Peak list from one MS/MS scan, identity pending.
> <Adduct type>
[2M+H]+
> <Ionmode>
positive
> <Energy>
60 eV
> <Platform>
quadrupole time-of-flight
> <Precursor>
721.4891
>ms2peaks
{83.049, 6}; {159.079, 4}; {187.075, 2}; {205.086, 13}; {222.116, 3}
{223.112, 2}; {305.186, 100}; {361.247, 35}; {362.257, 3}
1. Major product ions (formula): 361.247 C21H33N2O3+; 305.186 C17H25N2O3+; 205.086 C12H13O3+; 159.079 C11H11O+; 83.049 C5H7O+
2. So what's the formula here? C21H32N2O3
3. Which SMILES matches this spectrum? CC(C)(C)N1CCC(NC(=O)c2ccccc2OCC2CCCO2)CC1
4. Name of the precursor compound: N-(1-tert-butylpiperidin-4-yl)-2-[(oxolan-2-yl)methoxy]benzamide
